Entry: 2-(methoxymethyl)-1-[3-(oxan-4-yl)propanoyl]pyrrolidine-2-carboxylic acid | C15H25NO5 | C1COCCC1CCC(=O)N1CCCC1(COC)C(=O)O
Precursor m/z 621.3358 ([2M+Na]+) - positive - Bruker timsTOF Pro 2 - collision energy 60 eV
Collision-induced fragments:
strong (>30%): 182.079 322.162
medium (5-30%): 136.074 290.136
weak (<5%): 114.091 182.073
